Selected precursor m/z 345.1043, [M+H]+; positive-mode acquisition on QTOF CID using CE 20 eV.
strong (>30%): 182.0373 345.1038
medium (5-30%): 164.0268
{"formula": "C15H21ClN2O3S", "precursor_ion": "C15H22ClN2O3S+", "fragments": "182.0373 C9H9ClNO+, 164.0268 C9H7ClN+", "rdbe": "6", "smiles": "CCNc1ccc(Cl)cc1C(=O)NCC1CCS(=O)(=O)CC1"}
